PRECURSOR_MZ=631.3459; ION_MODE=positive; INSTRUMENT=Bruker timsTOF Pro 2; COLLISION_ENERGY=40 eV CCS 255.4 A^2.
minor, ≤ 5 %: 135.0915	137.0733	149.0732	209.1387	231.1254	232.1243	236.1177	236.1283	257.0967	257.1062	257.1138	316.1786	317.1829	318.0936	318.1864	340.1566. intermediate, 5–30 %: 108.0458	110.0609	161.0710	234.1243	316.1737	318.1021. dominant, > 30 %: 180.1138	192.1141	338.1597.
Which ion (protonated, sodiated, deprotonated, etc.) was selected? [2M+H]+. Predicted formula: C16H21N5O2. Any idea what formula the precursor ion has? C32H43N10O4+. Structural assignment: Cc1cc[nH]c1C(=O)NCC1CC(=O)N(C)C1c1cnn(C)c1.
